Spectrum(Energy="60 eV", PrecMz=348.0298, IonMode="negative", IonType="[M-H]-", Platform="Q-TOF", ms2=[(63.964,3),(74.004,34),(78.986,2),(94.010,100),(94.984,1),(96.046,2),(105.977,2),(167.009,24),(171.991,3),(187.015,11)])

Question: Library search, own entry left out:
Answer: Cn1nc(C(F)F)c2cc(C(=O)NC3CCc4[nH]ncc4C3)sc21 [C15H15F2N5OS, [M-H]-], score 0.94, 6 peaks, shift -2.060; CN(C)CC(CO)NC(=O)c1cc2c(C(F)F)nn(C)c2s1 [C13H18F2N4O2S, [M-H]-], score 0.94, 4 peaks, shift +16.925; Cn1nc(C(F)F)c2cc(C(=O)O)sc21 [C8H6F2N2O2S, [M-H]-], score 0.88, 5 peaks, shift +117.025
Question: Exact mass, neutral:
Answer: 349.0366
Question: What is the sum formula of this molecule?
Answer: C12H13F2N3O3S2
Question: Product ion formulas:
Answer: 167.009 C7H4FN2S-; 63.964 O2S-
Question: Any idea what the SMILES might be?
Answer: Cn1nc(C(F)F)c2cc(C(=O)NC3CCS(=O)(=O)C3)sc21
Question: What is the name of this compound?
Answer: 3-(difluoromethyl)-N-(1,1-dioxo-1lambda6-thiolan-3-yl)-1-methyl-1H-thieno[2,3-c]pyrazole-5-carboxamide
